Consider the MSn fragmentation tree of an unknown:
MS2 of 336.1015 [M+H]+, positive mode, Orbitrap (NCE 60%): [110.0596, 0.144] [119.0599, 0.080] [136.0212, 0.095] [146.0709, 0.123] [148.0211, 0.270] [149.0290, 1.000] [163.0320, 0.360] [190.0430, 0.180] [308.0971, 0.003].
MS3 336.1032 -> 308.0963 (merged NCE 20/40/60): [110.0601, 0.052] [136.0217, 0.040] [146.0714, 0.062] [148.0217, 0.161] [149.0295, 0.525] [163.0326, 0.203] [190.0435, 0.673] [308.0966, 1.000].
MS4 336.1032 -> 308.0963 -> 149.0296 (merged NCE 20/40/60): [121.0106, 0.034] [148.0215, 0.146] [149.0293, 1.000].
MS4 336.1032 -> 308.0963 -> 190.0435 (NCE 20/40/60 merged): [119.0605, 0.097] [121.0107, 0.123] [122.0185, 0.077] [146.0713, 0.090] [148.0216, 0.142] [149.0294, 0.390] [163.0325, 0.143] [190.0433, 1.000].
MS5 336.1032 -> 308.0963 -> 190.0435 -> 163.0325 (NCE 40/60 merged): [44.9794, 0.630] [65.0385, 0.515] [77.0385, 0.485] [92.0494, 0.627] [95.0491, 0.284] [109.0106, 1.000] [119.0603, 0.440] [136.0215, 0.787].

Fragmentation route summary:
C16H14N7S+ -(N2)-> C16H14N5S+ -(C7H6N2)-> C9H8N3S+ -(CHN)-> C8H7N2S+
Q: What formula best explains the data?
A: C16H13N7S
Q: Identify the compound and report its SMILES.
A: Cc1cccnc1Nc1nc(-c2cccc(-n3cnnn3)c2)cs1
